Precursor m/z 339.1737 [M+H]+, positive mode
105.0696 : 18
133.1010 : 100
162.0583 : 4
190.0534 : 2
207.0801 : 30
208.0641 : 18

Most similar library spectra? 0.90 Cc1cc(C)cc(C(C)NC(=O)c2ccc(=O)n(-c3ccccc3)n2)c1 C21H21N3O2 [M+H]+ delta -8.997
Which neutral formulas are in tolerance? C17H26N2O3S (0.0 ppm), C14H27FN2O4S (-3.4 ppm), C10H23FN8O2S (+4.6 ppm); 22 CHNOPSFCl formulas within 5 ppm
Molecular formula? C17H26N2O3S
What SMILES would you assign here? CCC(NC(=O)C1CCCN(S(C)(=O)=O)C1)c1ccc(C)cc1
MS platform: Orbitrap ID-X
Which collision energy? NCE 20%
